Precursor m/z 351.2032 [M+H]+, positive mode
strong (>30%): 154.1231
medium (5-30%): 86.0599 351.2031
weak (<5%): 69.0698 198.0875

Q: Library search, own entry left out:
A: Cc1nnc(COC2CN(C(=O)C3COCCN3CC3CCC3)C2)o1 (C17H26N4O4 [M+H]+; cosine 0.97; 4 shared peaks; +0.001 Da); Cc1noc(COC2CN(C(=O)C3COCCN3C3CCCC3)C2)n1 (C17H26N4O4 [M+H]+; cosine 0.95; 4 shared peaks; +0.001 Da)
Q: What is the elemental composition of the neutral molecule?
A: C17H26N4O4
Q: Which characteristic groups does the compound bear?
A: amide; tertiary amine; morpholine
Q: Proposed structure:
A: Cc1noc(COC2CN(C(=O)C3COCCN3CC3CCC3)C2)n1
Q: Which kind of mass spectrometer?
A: Bruker timsTOF Pro 2
Q: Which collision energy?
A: stepped 20/40/60 eV
Q: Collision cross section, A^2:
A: 183.0
